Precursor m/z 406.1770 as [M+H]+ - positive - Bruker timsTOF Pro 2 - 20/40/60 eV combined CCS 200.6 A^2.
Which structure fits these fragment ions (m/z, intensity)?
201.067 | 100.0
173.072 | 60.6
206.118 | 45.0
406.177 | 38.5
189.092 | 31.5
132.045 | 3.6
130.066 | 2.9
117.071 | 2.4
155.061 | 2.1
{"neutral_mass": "405.1689", "precursor_ion": "C23H24N3O4+", "fragments": "206.118 C12H16NO2+, 201.067 C11H9N2O2+, 189.092 C12H13O2+, 173.072 C10H9N2O+, 132.045 C8H6NO+", "formula": "C23H23N3O4", "name": "2-{3-[2-(2,3-dihydro-1,4-benzodioxin-6-yl)pyrrolidin-1-yl]-3-oxopropyl}-3,4-dihydroquinazolin-4-one", "smiles": "O=C(CCc1nc2ccccc2c(=O)[nH]1)N1CCCC1c1ccc2c(c1)OCCO2"}
